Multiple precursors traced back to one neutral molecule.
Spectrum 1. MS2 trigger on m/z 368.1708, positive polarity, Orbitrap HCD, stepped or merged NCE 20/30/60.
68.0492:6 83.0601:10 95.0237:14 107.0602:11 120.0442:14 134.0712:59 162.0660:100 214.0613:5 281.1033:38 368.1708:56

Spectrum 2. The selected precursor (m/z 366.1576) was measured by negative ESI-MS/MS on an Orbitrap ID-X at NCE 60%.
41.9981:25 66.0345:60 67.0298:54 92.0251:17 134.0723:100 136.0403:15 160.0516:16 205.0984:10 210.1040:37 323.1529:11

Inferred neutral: 367.1635 from 368.1708 as [M+H]+; 367.1649 from 366.1576 as [M-H]-
Q: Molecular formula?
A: C19H21N5O3
Q: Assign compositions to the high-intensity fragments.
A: from the [M+H]+ precursor, 281.1033 C15H13N4O2+; 162.0660 C8H8N3O+; 134.0712 C7H8N3+; 120.0442 C7H6NO+; 107.0602 C6H7N2+
Q: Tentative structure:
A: Nc1nc(C2CC2)ncc1C(=O)Nc1cccc(C(=O)N2CCOCC2)c1
Q: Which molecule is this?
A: 4-amino-2-cyclopropyl-N-[3-(morpholine-4-carbonyl)phenyl]pyrimidine-5-carboxamide
